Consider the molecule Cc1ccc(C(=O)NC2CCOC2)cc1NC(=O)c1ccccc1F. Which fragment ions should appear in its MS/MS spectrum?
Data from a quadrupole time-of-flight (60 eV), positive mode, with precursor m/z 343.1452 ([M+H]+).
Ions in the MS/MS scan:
75.024 (2), 77.039 (8), 79.055 (5), 95.030 (14, C6H4F+), 107.050 (2), 109.045 (7, C7H6F+), 123.024 (100, C7H4FO+), 180.081 (2), 183.061 (3), 185.064 (6, C12H8FN+), 200.087 (2, C13H11FN+), 228.082 (8, C14H11FNO+)
